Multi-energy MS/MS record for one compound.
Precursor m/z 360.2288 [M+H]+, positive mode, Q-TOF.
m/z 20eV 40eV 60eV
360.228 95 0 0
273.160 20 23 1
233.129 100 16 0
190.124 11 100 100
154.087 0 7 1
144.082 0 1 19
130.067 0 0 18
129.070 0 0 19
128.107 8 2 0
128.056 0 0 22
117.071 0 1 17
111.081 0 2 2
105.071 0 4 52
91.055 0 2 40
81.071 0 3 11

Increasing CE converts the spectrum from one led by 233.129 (C13H17N2O2+) to one led by 190.124 (C12H16NO+).
- What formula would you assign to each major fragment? 273.160 C16H21N2O2+; 233.129 C13H17N2O2+; 190.124 C12H16NO+; 144.082 C10H10N+; 130.067 C9H8N+; 129.070 C10H9+; 117.071 C9H9+; 105.071 C8H9+
- Determine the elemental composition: C20H29N3O3
- Deduced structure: O=C(NC(CN1CCOCC1)c1ccccc1)N1CC2(CCOCC2)C1
